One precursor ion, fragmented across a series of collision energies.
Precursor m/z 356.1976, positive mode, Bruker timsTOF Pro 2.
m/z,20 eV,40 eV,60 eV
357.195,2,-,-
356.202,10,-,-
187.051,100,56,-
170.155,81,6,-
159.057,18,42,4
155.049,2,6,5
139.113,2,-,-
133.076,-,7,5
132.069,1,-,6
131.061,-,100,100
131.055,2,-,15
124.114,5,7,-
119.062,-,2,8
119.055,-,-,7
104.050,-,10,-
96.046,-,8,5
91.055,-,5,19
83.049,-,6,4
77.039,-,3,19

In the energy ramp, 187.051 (C10H7N2O2+) starts as the base peak and 131.061 (C8H7N2+) ends as it.
Give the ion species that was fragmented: [M+H]+
Elemental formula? C20H25N3O3
Annotation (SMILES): C12(CCC1)C(OCC)CC2N(C)C(=O)Cn1c(=O)cnc2ccccc21
